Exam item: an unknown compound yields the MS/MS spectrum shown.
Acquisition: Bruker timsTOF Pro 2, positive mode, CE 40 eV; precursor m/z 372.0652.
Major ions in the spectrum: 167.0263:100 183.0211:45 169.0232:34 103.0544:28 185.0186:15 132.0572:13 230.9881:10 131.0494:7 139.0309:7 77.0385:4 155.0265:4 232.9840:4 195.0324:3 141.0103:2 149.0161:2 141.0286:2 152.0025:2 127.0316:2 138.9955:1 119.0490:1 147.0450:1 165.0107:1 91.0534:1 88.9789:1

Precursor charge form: [M+H]+. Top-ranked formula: C14H17ClF3NO3S. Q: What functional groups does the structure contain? sulfonamide; benzene ring; trifluoromethyl; aryl chloride. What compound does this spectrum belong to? 7-chloro-2-methyl-N-(1,1,1-trifluoropentan-3-yl)-2,3-dihydro-1-benzofuran-5-sulfonamide. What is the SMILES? CCC(CC(F)(F)F)NS(=O)(=O)c1cc(Cl)c2c(c1)CC(C)O2.
